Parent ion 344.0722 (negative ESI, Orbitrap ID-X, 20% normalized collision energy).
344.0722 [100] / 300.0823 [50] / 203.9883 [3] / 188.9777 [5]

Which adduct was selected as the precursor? [M-H]-. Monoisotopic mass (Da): 345.0802. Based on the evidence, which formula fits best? C15H20ClNO4S. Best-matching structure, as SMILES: Cc1ccc(Cl)cc1S(=O)(=O)N1CCCC(CCC(=O)O)C1. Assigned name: 3-[1-(5-chloro-2-methylbenzenesulfonyl)piperidin-3-yl]propanoic acid.
